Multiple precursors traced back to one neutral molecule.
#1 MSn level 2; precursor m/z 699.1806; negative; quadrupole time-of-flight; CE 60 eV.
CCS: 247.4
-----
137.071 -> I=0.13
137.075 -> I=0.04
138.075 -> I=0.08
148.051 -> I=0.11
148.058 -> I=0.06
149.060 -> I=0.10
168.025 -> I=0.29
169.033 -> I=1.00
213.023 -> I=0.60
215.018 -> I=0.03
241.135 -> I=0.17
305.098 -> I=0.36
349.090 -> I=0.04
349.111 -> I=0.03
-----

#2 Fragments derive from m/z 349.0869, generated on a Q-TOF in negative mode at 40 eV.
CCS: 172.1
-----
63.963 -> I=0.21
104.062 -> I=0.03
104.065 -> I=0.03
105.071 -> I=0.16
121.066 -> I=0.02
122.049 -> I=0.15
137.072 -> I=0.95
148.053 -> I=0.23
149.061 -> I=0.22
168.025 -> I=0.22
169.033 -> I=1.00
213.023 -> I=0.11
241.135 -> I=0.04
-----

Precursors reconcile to 350.0939 from 699.1806 as [2M-H]-; 350.0942 from 349.0869 as [M-H]-.
{"formula": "C16H18N2O5S", "fragments": "from the [2M-H]- precursor, 213.023 C9H9O4S-, 169.033 C8H9O2S-, 149.060 C9H9O2-, 137.071 C7H9N2O-", "smiles": "Cc1cc(S(=O)(=O)Nc2c(C)ccn(C)c2=O)cc(C(=O)O)c1C"}
